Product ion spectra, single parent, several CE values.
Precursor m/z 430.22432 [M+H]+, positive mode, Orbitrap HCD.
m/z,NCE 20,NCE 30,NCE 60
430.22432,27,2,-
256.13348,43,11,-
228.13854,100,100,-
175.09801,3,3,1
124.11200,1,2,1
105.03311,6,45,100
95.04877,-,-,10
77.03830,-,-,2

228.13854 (C15H18NO+) rules the low-energy spectrum, and 105.03311 (C7H5O+) rules the high-energy one.
Question: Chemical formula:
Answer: C25H27N5O2
Question: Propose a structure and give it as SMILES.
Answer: C(=O)(Nc1cccc(-c2nncn2C)c1)C1CC2CCCCC2N1C(=O)c1ccccc1
